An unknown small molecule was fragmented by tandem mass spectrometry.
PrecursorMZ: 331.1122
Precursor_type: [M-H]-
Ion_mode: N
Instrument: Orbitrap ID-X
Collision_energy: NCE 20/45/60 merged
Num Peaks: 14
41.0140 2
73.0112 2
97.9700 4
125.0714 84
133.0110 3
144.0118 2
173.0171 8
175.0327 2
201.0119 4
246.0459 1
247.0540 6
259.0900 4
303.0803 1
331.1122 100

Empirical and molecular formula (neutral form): C17H20N2O3S. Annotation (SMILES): CCCCC(=O)Nc1nc(-c2ccccc2)c(C(=O)OCC)s1.
